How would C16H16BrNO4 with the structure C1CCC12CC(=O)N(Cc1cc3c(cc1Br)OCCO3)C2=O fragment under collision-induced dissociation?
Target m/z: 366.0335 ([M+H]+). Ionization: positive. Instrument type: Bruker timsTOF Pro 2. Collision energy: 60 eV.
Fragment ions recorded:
| Product m/z | Abundance [%] | annotation |
| :--- | :--- | :--- |
| 200.9552 | 100 | C7H6BrO2+ |
| 226.9713 | 85 | C9H8BrO2+ |
| 154.9500 | 45 | C6H4Br+ |
| 92.0624 | 23 | C7H8+ |
| 182.9448 | 22 | C7H4BrO+ |
| 198.9761 | 19 | C8H8BrO+ |
| 91.0552 | 18 | C7H7+ |
| 208.9610 | 14 | C9H6BrO+ |
Collision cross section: 170.0
